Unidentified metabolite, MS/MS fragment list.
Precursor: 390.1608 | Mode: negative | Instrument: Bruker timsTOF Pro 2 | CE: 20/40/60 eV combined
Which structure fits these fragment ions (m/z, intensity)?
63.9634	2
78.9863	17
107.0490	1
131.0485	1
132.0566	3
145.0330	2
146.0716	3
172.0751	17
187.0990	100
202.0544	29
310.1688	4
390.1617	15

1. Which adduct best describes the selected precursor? [M-H]-
2. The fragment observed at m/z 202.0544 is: C8H12NO3S-
3. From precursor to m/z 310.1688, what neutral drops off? CH4O2S
4. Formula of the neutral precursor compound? C18H25N5O3S
5. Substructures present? urea; pyridine; piperidine; pyrazole
6. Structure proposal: C(=O)(Nc1ccc(-n2nc(C)cc2C)nc1)N1CCCCC1CS(C)(=O)=O
